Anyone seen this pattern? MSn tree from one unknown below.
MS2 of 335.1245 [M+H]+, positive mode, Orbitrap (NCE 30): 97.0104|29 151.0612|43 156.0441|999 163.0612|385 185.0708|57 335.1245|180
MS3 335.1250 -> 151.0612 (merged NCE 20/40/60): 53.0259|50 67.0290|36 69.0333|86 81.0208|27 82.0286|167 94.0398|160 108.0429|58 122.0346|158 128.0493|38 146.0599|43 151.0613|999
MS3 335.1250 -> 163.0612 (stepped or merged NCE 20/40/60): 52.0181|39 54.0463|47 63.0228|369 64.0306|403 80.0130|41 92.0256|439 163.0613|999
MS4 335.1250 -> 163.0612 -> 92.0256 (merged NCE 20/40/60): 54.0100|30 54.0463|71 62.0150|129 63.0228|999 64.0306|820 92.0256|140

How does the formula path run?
C17H15N6O2+ -(C11H8N2O)-> C6H7N4O+
C17H15N6O2+ -(C10H8N2O)-> C7H7N4O+
1. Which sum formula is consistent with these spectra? C17H14N6O2
2. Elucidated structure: COc1ccc2nnc(CNC(=O)c3ccc4ncccc4c3)n2n1
